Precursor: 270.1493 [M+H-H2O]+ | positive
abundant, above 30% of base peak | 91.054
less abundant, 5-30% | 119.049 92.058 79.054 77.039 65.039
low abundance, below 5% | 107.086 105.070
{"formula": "C17H21NO3", "fragments": "91.054 C7H7+; 79.054 C6H7+; 77.039 C6H5+", "rdbe": "8", "smiles": "OC1(C2(CNC(=O)C3COc4ccccc43)CC2)CCC1", "instrument": "Bruker timsTOF Pro 2", "collision_energy": "60 eV", "ccs": "162.6"}
